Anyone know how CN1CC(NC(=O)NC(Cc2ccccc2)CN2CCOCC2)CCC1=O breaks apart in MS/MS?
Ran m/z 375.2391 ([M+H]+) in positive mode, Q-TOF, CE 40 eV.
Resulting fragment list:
strong (>30%): 91.0545 [C7H7+] 100.0762 [C5H10NO+] 112.0760 [C6H10NO+] 204.1388 [C13H18NO+] 247.1444 [C14H19N2O2+] 288.1711 [C16H22N3O2+]
medium (5-30%): 84.0808 [C5H10N+] 117.0703 [C9H9+] 129.1025 [C6H13N2O+] 134.0965 [C9H12N+] 154.0979 [C7H12N3O+] 155.0824 [C7H11N2O2+] 177.1026 [C10H13N2O+] 221.1657 [C13H21N2O+]
weak (<5%): 88.0760 [C4H10NO+]
Ion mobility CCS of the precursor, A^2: 189.5
